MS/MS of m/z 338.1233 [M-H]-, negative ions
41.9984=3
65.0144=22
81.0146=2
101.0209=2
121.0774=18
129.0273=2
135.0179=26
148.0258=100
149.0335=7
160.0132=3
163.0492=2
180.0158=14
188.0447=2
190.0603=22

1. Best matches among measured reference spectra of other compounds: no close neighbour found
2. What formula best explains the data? C15H16F3N5O
3. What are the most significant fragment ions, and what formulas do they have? 190.0603 C7H7F3N3-, 149.0335 C5H4F3N2-, 135.0179 C4H2F3N2-, 121.0774 C7H9N2-, 65.0144 C3HN2-
4. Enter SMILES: Cc1cc(NC(=O)N2CCn3nc(C(F)(F)F)cc3C2)cc(C)n1
5. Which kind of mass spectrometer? Orbitrap ID-X
6. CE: NCE 60
